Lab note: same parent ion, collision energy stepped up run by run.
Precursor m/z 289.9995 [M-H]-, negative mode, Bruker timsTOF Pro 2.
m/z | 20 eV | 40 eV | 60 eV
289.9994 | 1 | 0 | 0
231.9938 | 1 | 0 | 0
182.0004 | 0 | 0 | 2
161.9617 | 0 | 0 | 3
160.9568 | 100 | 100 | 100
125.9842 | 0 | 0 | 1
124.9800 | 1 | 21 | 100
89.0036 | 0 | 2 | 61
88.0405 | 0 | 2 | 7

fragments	160.9568 C6H3Cl2O-, 124.9800 C6H2ClO-, 89.0036 C6HO-
formula	C11H11Cl2NO4
smiles	c1cc(OCC(=O)NC(C)C(=O)O)c(Cl)cc1Cl
name	2-[2-(2,4-dichlorophenoxy)acetamido]propanoic acid
